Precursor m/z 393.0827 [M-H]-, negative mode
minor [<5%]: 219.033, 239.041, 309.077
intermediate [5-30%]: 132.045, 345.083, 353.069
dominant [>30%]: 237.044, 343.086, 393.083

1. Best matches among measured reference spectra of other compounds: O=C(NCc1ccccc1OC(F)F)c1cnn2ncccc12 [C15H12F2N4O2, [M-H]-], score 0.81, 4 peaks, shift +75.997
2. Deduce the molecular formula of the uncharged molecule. C19H17ClF2N2O3
3. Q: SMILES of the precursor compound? O=C(NCc1ccccc1OC(F)F)c1ccc(Cl)cc1N1CCCC1=O
4. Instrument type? Bruker timsTOF Pro 2
5. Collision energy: 20 eV
6. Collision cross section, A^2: 184.3
